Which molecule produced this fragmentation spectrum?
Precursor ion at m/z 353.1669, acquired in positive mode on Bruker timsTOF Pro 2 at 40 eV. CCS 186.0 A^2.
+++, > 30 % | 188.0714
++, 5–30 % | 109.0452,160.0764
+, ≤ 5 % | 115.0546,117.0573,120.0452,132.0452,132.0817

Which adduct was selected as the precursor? [M+H]+
Precursor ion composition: C21H22FN2O2+
Fragment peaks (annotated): 188.0714 C11H10NO2+; 109.0452 C7H6F+
State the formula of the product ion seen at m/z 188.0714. C11H10NO2+
Composition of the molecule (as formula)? C21H21FN2O2
Degree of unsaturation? 12
Key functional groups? amide, lactam, benzene ring, aryl fluoride
Structure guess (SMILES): O=C1CCCN1c1ccc(C(=O)N(Cc2ccccc2F)C2CC2)cc1
